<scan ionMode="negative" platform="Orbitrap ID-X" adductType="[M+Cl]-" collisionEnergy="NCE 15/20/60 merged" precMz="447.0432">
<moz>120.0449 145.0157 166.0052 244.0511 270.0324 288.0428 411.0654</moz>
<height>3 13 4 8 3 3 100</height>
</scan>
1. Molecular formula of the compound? C22H18Cl2N2O2
2. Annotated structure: O=C(NCc1ccc(Cl)cc1)c1ccccc1C(=O)NCc1ccc(Cl)cc1
